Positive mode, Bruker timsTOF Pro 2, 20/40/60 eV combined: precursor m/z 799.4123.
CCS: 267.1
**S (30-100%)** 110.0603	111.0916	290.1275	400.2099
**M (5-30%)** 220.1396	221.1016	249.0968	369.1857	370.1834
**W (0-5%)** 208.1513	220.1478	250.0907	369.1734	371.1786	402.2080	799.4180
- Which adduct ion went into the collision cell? [2M+H]+
- Determine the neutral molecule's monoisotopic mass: 399.2019
- what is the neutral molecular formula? C19H25N7O3
- MS2 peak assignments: 400.2099 C19H26N7O3+; 111.0916 C6H11N2+; 110.0603 C6H8NO+
- Structure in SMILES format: Cc1nn(C)c(C)c1C1C(CNc2c(C#N)c(=O)n(C)c(=O)n2C)CC(=O)N1C
